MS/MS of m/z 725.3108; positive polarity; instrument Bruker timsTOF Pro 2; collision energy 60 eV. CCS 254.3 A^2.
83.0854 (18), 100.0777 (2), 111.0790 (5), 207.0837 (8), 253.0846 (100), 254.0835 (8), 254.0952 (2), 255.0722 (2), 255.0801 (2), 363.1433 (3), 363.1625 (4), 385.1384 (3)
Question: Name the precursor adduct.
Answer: [2M+H]+
Question: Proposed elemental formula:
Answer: C15H26N2O6S
Question: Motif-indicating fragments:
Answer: 100.0777 = methylene-morpholinium
Question: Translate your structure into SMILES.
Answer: C1CCCC(C(=O)N2CCOC(CN(CC(=O)O)S(C)(=O)=O)C2)C1
